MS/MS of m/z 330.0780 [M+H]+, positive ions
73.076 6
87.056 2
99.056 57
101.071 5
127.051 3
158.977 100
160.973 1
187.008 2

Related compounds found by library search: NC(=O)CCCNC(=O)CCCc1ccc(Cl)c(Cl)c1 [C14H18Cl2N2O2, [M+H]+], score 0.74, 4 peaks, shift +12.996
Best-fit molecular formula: C14H17Cl2N3O2
Which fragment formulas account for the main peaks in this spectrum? 158.977 C7H5Cl2+, 101.071 C4H9N2O+, 99.056 C4H7N2O+, 73.076 C3H9N2+
What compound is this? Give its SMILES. CC(Cc1ccc(Cl)cc1Cl)NC(=O)N1CCNC(=O)C1
Which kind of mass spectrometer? Bruker timsTOF Pro 2
CE: 40 eV
CCS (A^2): 171.2
